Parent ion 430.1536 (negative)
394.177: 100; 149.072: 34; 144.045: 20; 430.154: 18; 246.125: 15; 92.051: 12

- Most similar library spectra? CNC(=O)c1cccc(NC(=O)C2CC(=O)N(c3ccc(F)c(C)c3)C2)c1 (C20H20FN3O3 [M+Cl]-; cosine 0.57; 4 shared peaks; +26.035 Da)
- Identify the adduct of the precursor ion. [M+Cl]-
- Neutral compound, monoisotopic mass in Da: 395.1845
- Formulas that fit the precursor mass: C22H25N3O4 (-0.8 ppm), C16H26N7O3P (+1.8 ppm), C14H30Cl2F3N5 (+2.9 ppm), C15H22FN9O3 (+3.1 ppm), C11H27F2N5O8 (+3.6 ppm); 44 CHNOPSFCl formulas within 5 ppm
- Provide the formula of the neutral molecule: C22H25N3O4
- Which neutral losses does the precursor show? ClH (hydrogen chloride) to 394.177
- Rings/DBs: 12
- Compound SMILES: CCOc1ccccc1C(=O)N1CCCC1C(=O)Nc1cccc(C(=O)NC)c1
- MS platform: Orbitrap ID-X
- Energy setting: merged NCE 15/20/60
